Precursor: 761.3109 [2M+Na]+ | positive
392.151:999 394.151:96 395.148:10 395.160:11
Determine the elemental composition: C18H27NO5S
Key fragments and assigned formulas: 392.151 C18H27NNaO5S+
Which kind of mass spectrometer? Bruker timsTOF Pro 2
CE: 20 eV
CCS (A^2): 283.0
